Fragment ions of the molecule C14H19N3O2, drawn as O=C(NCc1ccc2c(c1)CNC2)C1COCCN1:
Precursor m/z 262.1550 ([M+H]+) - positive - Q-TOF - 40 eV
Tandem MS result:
(86.0601 : 782) (C4H8NO+); (91.0537 : 24) (C7H7+); (105.0699 : 167) (C8H9+); (115.0514 : 21) (C4H7N2O2+); (115.0563 : 37) (C9H7+); (117.0574 : 859) (C8H7N+); (130.0650 : 121) (C9H8N+); (131.0733 : 159) (C9H9N+); (132.0810 : 999) (C9H10N+); (147.0914 : 46) (C9H11N2+); (149.1077 : 247) (C9H13N2+)
CCS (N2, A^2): 172.2
